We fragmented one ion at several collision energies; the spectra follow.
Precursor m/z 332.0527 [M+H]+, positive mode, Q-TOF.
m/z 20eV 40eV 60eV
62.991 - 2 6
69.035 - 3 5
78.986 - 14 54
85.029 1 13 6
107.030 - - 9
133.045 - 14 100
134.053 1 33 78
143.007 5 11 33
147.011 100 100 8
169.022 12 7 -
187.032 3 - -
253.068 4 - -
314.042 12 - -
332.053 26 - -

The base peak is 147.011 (C5H7O3S+) when the collision energy is low and 133.045 (C9H6F+) when it is high.
fragments	314.042 C14H14ClFNO2S+, 169.022 C9H7ClF+, 147.011 C5H7O3S+, 143.007 C7H5ClF+, 134.053 C9H7F+, 133.045 C9H6F+, 78.986 CH3O2S+
formula	C14H15ClFNO3S
name	N-[(1R,2S)-2-(2-chloro-6-fluorophenyl)cyclopropyl]-1-methanesulfonylcyclopropane-1-carboxamide
smiles	Fc1cccc(Cl)c1C1CC1NC(=O)C1(S(C)(=O)=O)CC1
